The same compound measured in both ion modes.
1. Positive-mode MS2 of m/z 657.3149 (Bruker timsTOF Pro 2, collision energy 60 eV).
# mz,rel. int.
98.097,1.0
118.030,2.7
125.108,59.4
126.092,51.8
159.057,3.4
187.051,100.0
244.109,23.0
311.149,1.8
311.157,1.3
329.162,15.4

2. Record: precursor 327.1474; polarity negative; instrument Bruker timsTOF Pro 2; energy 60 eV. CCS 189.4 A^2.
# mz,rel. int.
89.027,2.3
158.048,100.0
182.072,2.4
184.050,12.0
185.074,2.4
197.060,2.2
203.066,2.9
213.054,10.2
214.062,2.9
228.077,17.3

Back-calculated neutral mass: 328.1538 from 657.3149 as [2M+H]+, 328.1547 from 327.1474 as [M-H]-.
{"formula": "C17H20N4O3", "fragments": "from the [2M+H]+ precursor, 329.162 C17H21N4O3+; 244.109 C13H14N3O2+; 187.051 C10H7N2O2+; 126.092 C7H12NO+; 125.108 C7H13N2+", "smiles": "Cc1nc2cc(C(=O)NC(C)CN3CCCC3=O)ccc2c(=O)[nH]1"}
